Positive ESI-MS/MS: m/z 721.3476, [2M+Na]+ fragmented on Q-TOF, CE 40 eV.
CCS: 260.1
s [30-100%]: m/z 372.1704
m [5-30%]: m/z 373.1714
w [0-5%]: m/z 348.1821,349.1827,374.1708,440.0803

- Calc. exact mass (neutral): 349.1802
- Which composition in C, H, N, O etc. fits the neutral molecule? C18H24FN3O3
